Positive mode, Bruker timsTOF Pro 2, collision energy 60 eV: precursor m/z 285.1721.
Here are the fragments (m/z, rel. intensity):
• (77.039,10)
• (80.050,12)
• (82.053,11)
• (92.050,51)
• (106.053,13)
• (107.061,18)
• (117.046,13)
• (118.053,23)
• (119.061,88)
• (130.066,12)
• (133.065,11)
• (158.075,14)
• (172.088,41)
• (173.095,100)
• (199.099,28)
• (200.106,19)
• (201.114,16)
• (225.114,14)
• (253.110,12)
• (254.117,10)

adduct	[M+H]+
precursor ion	C16H21N4O+
diagnostic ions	77.039 = phenyl
formula	C16H20N4O
smiles	n1[nH]c(-c2cccc(NC(=O)C(C)(C)C)c2)nc1C1CC1
